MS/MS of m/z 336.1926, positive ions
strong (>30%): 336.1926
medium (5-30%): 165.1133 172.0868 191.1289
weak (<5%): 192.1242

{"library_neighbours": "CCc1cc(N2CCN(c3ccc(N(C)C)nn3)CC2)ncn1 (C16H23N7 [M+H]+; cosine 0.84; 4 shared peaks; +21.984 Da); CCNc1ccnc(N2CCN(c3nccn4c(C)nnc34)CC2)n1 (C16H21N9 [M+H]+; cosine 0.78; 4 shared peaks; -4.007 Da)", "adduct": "[M+H]+", "formula": "C18H21N7", "fragments": "192.1242 C9H14N5+; 191.1289 C10H15N4+; 172.0868 C10H10N3+; 165.1133 C8H13N4+", "rdbe": "12", "smiles": "N1(c2ncnc3ccccc23)CCN(c2cc(N(C)C)ncn2)CC1", "instrument": "Orbitrap ID-X", "collision_energy": "20% (normalized)"}
